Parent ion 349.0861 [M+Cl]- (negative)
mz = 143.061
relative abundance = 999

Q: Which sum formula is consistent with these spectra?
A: C19H14N4O
Q: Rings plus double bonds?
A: 15
Q: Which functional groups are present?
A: urea; benzene ring; pyridine
Q: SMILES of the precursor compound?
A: O=C(Nc1ccc2ncccc2c1)Nc1ccc2ncccc2c1
Q: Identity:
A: 1,3-Di-6-quinolylurea
Q: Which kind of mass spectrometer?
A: Orbitrap ID-X
Q: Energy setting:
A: NCE 60
